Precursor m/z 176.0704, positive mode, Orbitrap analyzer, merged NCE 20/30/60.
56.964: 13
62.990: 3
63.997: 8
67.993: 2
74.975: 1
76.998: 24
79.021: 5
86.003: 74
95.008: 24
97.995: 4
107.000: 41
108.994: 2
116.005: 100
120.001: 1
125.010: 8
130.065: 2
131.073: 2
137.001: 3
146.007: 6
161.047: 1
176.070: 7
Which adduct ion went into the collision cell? [M+H-H2O]+
State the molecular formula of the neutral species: C10H11NO3
Give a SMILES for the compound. O=C(O)c1ccnc(C2CCCO2)c1
